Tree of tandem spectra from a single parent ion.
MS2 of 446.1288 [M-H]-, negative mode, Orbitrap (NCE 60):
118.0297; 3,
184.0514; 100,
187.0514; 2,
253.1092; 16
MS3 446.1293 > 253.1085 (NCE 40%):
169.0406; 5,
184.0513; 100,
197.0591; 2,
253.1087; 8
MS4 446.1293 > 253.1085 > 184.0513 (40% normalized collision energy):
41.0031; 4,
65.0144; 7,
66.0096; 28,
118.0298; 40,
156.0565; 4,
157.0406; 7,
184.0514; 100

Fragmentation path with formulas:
C23H20N5O3S- -(C9H7NO2S)-> C14H13N4O- -(C4H7N)-> C10H6N3O-
Formula	C23H21N5O3S
Name	Amuvatinib
Smiles	S=C(NCc1ccc2c(c1)OCO2)N1CCN(c2ncnc3c2oc2ccccc23)CC1
